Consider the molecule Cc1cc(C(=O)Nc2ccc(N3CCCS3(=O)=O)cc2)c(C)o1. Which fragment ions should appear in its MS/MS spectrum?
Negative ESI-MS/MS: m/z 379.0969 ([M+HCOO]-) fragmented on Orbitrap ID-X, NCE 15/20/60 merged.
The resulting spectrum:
+++, > 30 %: 44.9977,63.9618 [O2S-],333.0907 [C16H17N2O4S-]
